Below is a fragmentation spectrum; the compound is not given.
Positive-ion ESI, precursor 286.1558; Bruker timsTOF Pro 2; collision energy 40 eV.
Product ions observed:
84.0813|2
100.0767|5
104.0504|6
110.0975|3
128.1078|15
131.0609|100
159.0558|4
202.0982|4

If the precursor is [M+H]+, then M = 286.1558 - 1.0073 = 285.1485 Da.
Within 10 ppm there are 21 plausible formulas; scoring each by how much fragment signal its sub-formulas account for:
C9H19N9S +0.4 ppm, 94%
C7H21FN7O2P +2.4 ppm, 90%
C16H19N3O2 +2.8 ppm, 100%
C9H16FN9O +8.2 ppm, 100%
C11H17F2N7 -9.9 ppm, 94%
Tied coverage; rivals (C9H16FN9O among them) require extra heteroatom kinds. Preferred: C16H19N3O2, +2.8 ppm, RDBE 9.
Product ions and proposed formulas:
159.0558 C9H7N2O+, loss of C7H13NO
131.0609 C8H7N2+, loss of C8H13NO2
128.1078 C7H14NO+, loss of C9H6N2O
104.0504 C7H6N+, loss of C9H14N2O2
100.0767 C5H10NO+, loss of C11H10N2O; methylene-morpholinium
Fragmentation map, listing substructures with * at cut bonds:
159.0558 *C(=O)Cc1n[nH]c2ccccc12
131.0609 *Cc1n[nH]c2ccccc12
128.1078 *N1CCOC2(CCC2)C1
Record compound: 2-(1H-indazol-3-yl)-1-{5-oxa-8-azaspiro[3.5]nonan-8-yl}ethan-1-one [C16H19N3O2] c1ccc2c(CC(=O)N3CCOC4(CCC4)C3)n[nH]c2c1
